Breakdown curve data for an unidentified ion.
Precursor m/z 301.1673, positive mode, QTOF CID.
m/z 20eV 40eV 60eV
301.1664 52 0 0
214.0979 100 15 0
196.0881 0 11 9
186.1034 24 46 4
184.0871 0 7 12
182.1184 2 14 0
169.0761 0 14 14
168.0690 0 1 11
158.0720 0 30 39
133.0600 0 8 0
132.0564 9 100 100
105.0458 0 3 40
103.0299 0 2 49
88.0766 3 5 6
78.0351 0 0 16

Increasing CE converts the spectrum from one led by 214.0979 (C12H12N3O+) to one led by 132.0564 (C7H6N3+).
1. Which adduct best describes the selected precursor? [M+H]+
2. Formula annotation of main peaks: 214.0979 C12H12N3O+, 196.0881 C12H10N3+, 186.1034 C11H12N3+, 184.0871 C11H10N3+, 182.1184 C10H16NO2+, 169.0761 C11H9N2+, 168.0690 C11H8N2+, 158.0720 C9H8N3+
3. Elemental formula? C16H20N4O2
4. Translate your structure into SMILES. N#Cc1cccnc1N1CCC(C(=O)N2CCOCC2)CC1
